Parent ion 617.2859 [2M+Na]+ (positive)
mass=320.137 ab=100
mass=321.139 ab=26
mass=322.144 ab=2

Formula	C17H19N3O2
Fragments	320.137 C17H19N3NaO2+
Instrument	Bruker timsTOF Pro 2
Collision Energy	60 eV
Ccs	240.9
